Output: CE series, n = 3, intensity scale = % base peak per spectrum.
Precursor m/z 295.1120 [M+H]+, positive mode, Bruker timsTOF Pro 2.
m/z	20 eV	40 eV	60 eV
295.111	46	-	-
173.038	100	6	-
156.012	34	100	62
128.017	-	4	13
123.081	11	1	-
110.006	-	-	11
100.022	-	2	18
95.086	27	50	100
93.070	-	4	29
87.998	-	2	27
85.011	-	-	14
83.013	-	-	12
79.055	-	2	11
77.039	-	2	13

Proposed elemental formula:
C14H18N2O3S
Best-matching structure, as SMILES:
Cc1nc(CNC(=O)CC2=CCCCC2)sc1C(=O)O
